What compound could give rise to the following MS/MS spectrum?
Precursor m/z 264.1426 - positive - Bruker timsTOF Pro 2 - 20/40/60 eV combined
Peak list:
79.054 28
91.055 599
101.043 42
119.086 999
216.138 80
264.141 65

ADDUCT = [M+H-H2O]+
FORMULA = C15H23NO2S
SMILES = CSCC(C)(O)CNC(=O)C(C)(C)c1ccccc1
NAME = N-[2-hydroxy-2-methyl-3-(methylsulfanyl)propyl]-2-methyl-2-phenylpropanamide
